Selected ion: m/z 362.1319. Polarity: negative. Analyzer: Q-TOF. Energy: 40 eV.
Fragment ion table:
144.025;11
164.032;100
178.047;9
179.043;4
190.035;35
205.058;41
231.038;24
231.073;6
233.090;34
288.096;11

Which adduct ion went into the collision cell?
[M+HCOO]-
Deduce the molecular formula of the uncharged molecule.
C17H17F2N3O
Enter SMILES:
O=C(NC1CC1)C1CCCN1c1ccnc2c(F)cc(F)cc12
